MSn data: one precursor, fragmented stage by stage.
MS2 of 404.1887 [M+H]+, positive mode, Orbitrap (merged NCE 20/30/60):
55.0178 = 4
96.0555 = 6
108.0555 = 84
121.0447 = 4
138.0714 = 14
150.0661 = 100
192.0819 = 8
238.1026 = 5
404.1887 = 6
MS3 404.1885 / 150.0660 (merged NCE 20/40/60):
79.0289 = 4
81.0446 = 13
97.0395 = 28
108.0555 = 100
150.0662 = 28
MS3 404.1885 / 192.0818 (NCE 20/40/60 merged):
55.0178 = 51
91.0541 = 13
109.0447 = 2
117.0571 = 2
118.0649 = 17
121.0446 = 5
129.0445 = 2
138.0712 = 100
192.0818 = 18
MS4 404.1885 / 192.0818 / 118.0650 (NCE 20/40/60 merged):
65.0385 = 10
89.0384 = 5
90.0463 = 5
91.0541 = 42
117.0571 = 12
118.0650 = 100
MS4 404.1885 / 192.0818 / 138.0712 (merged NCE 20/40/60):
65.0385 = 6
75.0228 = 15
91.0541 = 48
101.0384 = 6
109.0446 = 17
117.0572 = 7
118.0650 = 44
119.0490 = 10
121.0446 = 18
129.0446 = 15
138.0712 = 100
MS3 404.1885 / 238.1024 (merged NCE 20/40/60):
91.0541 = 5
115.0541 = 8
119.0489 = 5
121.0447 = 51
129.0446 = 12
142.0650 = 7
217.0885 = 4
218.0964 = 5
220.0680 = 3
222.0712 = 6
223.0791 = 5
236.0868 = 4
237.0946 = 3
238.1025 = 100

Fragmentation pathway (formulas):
C23H23FN5O+, minus C16H15FN2 gives C7H8N3O+
C23H23FN5O+, minus C12H12N4 gives C11H11FNO+, minus C3H3FO gives C8H8N+
C23H23FN5O+, minus C12H12N4 gives C11H11FNO+, minus C3H2O gives C8H9FN+
C23H23FN5O+, minus C7H10N4O gives C16H13FN+
1. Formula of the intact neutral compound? C23H22FN5O
2. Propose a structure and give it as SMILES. O=C(CCNc1ncccn1)NCC(c1ccc(F)cc1)c1c[nH]c2ccccc12
